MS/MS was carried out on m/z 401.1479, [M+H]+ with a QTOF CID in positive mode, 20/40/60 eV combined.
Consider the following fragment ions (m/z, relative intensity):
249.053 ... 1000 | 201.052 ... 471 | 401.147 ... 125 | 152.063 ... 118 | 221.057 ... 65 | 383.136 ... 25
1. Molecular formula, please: C22H19F3N2O2
2. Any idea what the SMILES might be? O=C(NCc1noc2c1CCCC2)c1ccccc1-c1ccc(C(F)(F)F)cc1
